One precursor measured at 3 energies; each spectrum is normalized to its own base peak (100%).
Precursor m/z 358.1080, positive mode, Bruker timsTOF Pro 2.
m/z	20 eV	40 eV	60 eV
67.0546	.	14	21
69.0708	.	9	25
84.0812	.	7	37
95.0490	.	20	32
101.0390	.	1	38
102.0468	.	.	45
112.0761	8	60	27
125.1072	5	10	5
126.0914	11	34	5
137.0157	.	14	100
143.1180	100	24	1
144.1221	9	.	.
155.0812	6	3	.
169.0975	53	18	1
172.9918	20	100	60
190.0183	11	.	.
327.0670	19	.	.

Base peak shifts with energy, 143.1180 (C7H15N2O+) first, then 137.0157 (C8H6Cl+) at the top of the ramp.
Adduct	[M+H]+
Fragments	327.0670 C15H17Cl2N2O2+; 190.0183 C8H10Cl2N+; 172.9918 C8H7Cl2+; 169.0975 C8H13N2O2+; 143.1180 C7H15N2O+; 137.0157 C8H6Cl+; 126.0914 C7H12NO+; 112.0761 C6H10NO+
Formula	C16H21Cl2N3O2
Smiles	CNC(=O)C1CCCC1NC(=O)NC(C)c1ccc(Cl)cc1Cl
